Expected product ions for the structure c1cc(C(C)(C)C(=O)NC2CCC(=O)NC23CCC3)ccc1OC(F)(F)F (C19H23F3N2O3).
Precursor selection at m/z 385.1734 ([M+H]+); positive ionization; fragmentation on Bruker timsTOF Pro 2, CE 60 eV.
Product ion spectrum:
82.066 (3) <C5H8N+> / 109.045 (11) / 138.092 (3) / 175.037 (100) / 203.069 (18) <C10H10F3O+>
Collision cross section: 186.1
